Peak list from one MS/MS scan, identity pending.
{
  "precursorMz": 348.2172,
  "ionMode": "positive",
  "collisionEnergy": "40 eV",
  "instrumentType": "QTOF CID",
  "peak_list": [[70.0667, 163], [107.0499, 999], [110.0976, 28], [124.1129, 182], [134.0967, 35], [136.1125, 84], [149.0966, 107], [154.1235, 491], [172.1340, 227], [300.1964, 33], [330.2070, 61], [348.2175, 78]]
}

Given [M+H]+, one obtains M = 348.2172 - 1.0073 = 347.2099 Da.
Formula: C20H29NO4, +0.8 ppm, RDBE 7 (one of 22 candidates at 10 ppm).
Explained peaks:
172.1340 C9H18NO2+, loss of C11H12O2
154.1235 C9H16NO+, loss of C11H14O3
149.0966 C10H13O+, loss of C10H17NO3
136.1125 C9H14N+, loss of C11H16O4
124.1129 C8H14N+, loss of C12H16O4
107.0499 C7H7O+, loss of C13H23NO3; hydroxybenzyl
70.0667 C4H8N+, loss of C16H22O4; pyrrolinium (proline/pyrrolidine immonium)
Fragments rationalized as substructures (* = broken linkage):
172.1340 *N1CCCC1C1COCCC1O
154.1235 *C1CCOCC1C1CCCN1*
149.0966 *Cc1ccc(OC(C)C)cc1
107.0499 *Cc1ccc(O*)cc1
Compound: 1-[2-(4-hydroxyoxan-3-yl)pyrrolidin-1-yl]-2-[4-(propan-2-yloxy)phenyl]ethan-1-one. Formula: C20H29NO4. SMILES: CC(C)Oc1ccc(CC(=O)N2CCCC2C2COCCC2O)cc1.
